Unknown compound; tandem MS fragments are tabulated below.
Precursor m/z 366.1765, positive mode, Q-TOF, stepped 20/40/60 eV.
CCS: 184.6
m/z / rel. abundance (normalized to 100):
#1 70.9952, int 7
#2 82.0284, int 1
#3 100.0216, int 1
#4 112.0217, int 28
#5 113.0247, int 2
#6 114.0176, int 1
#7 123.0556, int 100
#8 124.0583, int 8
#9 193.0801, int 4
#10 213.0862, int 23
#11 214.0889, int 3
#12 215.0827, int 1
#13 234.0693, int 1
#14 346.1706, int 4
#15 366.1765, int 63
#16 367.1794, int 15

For [M+H]+ the neutral molecule weighs 366.1765 - 1.0073 = 365.1692.
54 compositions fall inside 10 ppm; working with C17H24FN5OS (+1.8 ppm; RDBE 8).
The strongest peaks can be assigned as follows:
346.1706 C17H24N5OS+, loss of hydrogen fluoride (FH)
213.0862 C10H14FN2S+, loss of C7H11N3O
123.0556 C6H7N2O+, loss of C11H18FN3S
112.0217 C5H6NS+, loss of C12H19FN4O
Matched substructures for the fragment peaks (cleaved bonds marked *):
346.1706 *C1CC(CN(C)C(=O)c2cn(C)nc2C)N(Cc2csc(C)n2)C1
213.0862 *CC1CC(F)CN1Cc1csc(C)n1
123.0556 *C(=O)c1cn(C)nc1C
112.0217 *Cc1csc(C)n1
ID: Cc1nc(CN2CC(F)CC2CN(C)C(=O)c2cn(C)nc2C)cs1  FORMULA: C17H24FN5OS
